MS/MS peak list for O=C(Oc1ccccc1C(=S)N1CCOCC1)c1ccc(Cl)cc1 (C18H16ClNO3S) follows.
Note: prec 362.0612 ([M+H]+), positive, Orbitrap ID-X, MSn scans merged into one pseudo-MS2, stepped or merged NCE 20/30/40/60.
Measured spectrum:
[138.9944,1.000] = C7H4ClO+ / [75.0228,0.803] = C6H3+ / [139.0055,0.610] / [129.0100,0.328] = C6H6ClO+ / [154.9715,0.308] / [110.9995,0.163] = C6H4Cl+ / [74.0150,0.137] = C6H2+ / [84.9838,0.065]
